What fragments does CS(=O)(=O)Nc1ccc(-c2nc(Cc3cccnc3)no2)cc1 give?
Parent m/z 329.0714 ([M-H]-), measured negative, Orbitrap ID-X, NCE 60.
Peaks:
+++ >30%	132.0323 / 115.0296 / 158.0354 / 90.0344 / 194.0149 / 159.0431
++ 5-30%	76.9697 / 133.0402 / 103.0297 / 207.0795 / 116.0375 / 132.0561 / 41.9981 / 117.0453 / 116.0249 / 105.0453 / 147.0193 / 63.9619 / 120.0085 / 105.0214
